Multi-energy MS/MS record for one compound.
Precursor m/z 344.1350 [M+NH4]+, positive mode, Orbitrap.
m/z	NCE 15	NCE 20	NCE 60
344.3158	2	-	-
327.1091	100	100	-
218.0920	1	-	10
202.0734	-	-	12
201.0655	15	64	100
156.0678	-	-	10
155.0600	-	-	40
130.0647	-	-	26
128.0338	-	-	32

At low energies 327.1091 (C16H15N4O4+) dominates the spectrum; 201.0655 (C11H9N2O2+) does so at high energies.
formula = C16H14N4O4
smiles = Cc1ocnc1C(=O)NCc1cccc(-n2ccc(C(=O)O)n2)c1
